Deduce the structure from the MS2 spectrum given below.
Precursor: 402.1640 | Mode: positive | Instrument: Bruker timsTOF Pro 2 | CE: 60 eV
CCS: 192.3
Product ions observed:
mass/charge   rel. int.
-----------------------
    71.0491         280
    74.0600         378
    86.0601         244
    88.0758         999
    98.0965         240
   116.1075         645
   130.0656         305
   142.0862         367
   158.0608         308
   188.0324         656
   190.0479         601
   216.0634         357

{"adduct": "[M+H]+", "neutral_mass": "401.1562", "fragments": "216.0634 C10H9F3NO+; 190.0479 C8H7F3NO+; 188.0324 C8H5F3NO+; 142.0862 C7H12NO2+; 130.0656 C9H8N+; 116.1075 C6H14NO+; 88.0758 C4H10NO+; 74.0600 C3H8NO+", "formula": "C18H22F3N3O4", "rdbe": "8", "groups": "lactam, urea, benzene ring, trifluoromethyl", "name": "3-ethyl-1-{2-oxo-1-[3-(trifluoromethoxy)phenyl]pyrrolidin-3-yl}-3-(oxolan-3-yl)urea", "smiles": "CCN(C(=O)NC1CCN(c2cccc(OC(F)(F)F)c2)C1=O)C1CCOC1"}
